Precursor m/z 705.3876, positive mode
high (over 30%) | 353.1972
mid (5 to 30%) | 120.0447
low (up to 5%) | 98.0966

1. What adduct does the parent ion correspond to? [2M+H]+
2. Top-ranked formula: C20H24N4O2
3. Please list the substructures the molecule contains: amide, pyridine, pyrrolidine
4. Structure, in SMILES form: Cc1ccncc1C(=O)NCCC1CCN(C(=O)c2cnccc2C)C1
5. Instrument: Bruker timsTOF Pro 2
6. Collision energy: 20/40/60 eV combined
7. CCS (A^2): 252.6
